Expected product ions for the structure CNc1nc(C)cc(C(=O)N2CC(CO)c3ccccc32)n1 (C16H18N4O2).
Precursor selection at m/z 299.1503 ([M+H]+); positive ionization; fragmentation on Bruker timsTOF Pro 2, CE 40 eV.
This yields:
78.0346 2
81.0454 28
95.0609 100
105.0452 3
115.0547 4
117.0582 12
118.0655 13
122.0721 95
124.0871 5
130.0661 5
132.0815 17
239.1293 3
CCS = 176.5
